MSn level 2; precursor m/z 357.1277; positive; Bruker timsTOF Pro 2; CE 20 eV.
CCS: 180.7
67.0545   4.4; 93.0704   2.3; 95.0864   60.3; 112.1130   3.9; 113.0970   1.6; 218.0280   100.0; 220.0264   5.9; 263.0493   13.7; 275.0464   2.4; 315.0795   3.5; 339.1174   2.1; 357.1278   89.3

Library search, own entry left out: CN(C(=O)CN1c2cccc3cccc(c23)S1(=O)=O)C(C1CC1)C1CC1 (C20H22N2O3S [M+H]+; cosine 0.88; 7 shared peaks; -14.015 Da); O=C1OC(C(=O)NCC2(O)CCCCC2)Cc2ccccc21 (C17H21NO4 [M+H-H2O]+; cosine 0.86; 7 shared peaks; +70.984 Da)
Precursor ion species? [M+H]+
What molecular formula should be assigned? C19H20N2O3S
Product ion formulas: 263.0493 C12H11N2O3S+; 218.0280 C11H8NO2S+; 112.1130 C7H14N+; 95.0864 C7H11+; 67.0545 C5H7+
Molecular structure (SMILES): O=C(CN1c2cccc3cccc(c23)S1(=O)=O)NC(C1CC1)C1CC1
